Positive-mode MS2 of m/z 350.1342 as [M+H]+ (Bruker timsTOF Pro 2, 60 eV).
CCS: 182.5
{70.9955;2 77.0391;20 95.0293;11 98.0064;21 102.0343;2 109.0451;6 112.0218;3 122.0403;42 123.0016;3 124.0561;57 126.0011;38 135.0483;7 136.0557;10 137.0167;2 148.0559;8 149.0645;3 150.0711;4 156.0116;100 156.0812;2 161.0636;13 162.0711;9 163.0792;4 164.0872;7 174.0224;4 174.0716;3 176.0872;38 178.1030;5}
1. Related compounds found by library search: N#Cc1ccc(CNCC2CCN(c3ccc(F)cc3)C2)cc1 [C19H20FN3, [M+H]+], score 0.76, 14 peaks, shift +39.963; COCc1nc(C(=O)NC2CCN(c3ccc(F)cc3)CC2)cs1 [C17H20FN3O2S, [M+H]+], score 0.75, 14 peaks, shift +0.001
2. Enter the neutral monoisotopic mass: 349.1260
3. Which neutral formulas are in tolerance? C17H20FN3O2S (+2.6 ppm), C17H15N7O2 (-5.2 ppm), C13H24Cl2F3N3 (-8.6 ppm); 75 CHNOPSFCl formulas within 10 ppm
4. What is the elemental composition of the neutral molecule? C17H20FN3O2S
5. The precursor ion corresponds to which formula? C17H21FN3O2S+
6. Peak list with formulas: 176.0872 C11H11FN+; 156.0116 C6H6NO2S+; 126.0011 C5H4NOS+; 124.0561 C7H7FN+; 122.0403 C7H5FN+; 98.0064 C4H4NS+; 95.0293 C6H4F+; 77.0391 C6H5+
7. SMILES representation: COCc1nc(C(=O)NCC2CCN(c3ccccc3F)C2)cs1
